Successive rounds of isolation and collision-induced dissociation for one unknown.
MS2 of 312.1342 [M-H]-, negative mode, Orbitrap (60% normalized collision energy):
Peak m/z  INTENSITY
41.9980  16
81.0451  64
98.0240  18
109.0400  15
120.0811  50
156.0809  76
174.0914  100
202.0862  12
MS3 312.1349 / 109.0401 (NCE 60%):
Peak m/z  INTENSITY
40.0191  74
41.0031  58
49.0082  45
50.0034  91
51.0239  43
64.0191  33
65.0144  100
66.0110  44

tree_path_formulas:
C17H18N3O3-, minus C12H13NO2 gives C5H5N2O-
Which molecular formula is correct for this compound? C17H19N3O3. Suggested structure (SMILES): o1cccc1C=NNC(=O)CCC(=O)Nc1ccc(C)cc1C. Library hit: N-(2,4-dimethylphenyl)-4-[2-(2-furylmethylene)hydrazino]-4-oxobutanamide.
